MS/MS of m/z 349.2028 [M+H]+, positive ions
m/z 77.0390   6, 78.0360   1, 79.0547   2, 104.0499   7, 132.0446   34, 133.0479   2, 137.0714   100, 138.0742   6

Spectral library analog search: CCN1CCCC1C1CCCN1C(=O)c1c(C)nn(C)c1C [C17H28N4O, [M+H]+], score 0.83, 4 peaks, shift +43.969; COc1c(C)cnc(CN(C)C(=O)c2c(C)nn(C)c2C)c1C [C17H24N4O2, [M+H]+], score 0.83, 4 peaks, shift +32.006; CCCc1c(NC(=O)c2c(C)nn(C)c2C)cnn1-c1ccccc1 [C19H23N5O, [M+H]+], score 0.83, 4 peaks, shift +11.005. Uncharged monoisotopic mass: 348.1950. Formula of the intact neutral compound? C21H24N4O. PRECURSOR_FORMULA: C21H25N4O+. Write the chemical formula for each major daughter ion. 137.0714 C7H9N2O+, 132.0446 C8H6NO+, 104.0499 C7H6N+, 77.0390 C6H5+. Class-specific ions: 77.0390 = phenyl. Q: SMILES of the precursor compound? Cc1nn(C)c(C)c1C(=O)Nc1ccccc1CN(C)c1ccccc1. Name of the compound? 1,3,5-trimethyl-N-(2-{[methyl(phenyl)amino]methyl}phenyl)-1H-pyrazole-4-carboxamide. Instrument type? Bruker timsTOF Pro 2. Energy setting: 60 eV. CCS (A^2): 184.7.
